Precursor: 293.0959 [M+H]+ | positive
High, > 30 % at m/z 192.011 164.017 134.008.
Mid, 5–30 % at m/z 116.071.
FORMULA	C14H16N2O3S
FRAGMENTS	192.011 C9H6NO2S+; 164.017 C8H6NOS+; 134.008 C7H4NS+
SMILES	O=C(Cn1ccc2sccc2c1=O)NC1CCOCC1
NAME	N-(oxan-4-yl)-2-{4-oxo-4H,5H-thieno[3,2-c]pyridin-5-yl}acetamide
INSTRUMENT	Bruker timsTOF Pro 2
COLLISION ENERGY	stepped 20/40/60 eV
CCS	163.1
